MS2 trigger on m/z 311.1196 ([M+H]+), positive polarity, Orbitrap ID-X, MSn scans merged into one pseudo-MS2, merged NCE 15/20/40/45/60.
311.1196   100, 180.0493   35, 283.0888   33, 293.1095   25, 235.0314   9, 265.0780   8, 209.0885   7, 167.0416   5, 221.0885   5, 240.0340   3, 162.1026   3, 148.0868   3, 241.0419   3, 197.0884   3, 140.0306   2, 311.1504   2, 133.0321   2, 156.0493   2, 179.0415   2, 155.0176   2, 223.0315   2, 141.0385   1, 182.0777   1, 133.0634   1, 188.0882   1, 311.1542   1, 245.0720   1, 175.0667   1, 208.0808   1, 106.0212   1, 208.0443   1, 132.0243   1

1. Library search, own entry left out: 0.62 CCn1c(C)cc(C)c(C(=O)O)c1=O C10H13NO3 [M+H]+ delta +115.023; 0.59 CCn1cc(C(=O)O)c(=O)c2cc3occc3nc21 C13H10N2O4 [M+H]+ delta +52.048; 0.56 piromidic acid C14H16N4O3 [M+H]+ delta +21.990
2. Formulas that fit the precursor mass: C19H19O2P (+0.2 ppm), C15H16F2N2O3 (-1.9 ppm), C10H22N4O3S2 (-3.3 ppm); 26 CHNOPSFCl formulas within 5 ppm
3. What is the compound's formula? C15H16F2N2O3
4. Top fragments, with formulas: 293.1095 C15H15F2N2O2+; 283.0888 C13H13F2N2O3+; 265.0780 C13H11F2N2O2+; 235.0314 C11H5F2N2O2+; 209.0885 C11H11F2N2+
5. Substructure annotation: carboxylic acid, aniline nitrogen, benzene ring, pyridine, aryl fluoride
6. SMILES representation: CCCNc1c(F)cc2c(=O)c(C(=O)O)cn(CC)c2c1F
